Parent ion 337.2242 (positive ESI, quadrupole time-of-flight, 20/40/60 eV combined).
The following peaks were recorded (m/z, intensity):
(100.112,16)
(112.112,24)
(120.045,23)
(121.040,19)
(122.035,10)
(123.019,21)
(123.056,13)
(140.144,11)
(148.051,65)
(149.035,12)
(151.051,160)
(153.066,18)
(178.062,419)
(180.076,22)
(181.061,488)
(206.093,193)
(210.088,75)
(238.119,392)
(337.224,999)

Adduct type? [M+H]+. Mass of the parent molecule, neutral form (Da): 336.2161. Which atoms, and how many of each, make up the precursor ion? C17H29N4O3+. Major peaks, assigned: 238.119 C11H16N3O3+; 210.088 C9H12N3O3+; 206.093 C10H12N3O2+; 181.061 C8H9N2O3+; 178.062 C8H8N3O2+; 151.051 C7H7N2O2+; 148.051 C7H6N3O+. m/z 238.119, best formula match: C11H16N3O3+. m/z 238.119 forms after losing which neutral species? C6H13N. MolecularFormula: C17H28N4O3. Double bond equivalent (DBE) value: 6. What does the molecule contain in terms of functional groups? amide, methoxy, tertiary amine, piperidine. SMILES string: COCCn1nc(C(=O)NCCCN2CCC(C)CC2)ccc1=O.
